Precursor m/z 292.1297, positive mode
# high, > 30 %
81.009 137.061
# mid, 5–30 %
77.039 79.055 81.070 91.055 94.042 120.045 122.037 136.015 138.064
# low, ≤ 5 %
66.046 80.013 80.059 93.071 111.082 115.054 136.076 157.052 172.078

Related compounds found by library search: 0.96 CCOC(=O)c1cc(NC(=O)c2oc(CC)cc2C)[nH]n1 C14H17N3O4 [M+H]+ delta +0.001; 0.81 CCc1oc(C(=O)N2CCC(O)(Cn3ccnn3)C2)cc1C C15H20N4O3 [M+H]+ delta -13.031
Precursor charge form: [M+H]+
Candidate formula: C14H17N3O4
Substructures: ester; amide; furan; pyrazole
Structure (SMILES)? CCOC(=O)c1cc(NC(=O)c2cc(C)c(CC)o2)[nH]n1
Instrument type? Bruker timsTOF Pro 2
CE: 60 eV
CCS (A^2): 172.7
